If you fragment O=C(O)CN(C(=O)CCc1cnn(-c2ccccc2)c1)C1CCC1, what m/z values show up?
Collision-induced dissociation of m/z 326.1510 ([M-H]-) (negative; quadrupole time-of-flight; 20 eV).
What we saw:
over 30%: 128.0715 [C6H10NO2-]; 326.1513 [C18H20N3O3-] | 5 to 30%: 143.0617 [C9H7N2-]; 197.0717 [C12H9N2O-]; 255.1502; 282.1605 [C17H20N3O-] | up to 5%: 228.1139 [C13H14N3O-]; 254.1294 [C15H16N3O-]
Collision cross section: 189.8
